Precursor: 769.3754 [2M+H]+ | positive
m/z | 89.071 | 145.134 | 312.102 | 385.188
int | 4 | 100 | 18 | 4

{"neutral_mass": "384.1831", "formula": "C17H28N4O4S", "groups": "amide; sulfonamide; urea; benzene ring", "smiles": "CNS(=O)(=O)Cc1ccc(CNC(=O)N(C)CC(=O)NC(C)(C)C)cc1", "instrument": "Bruker timsTOF Pro 2", "collision_energy": "40 eV", "ccs": "273.0"}
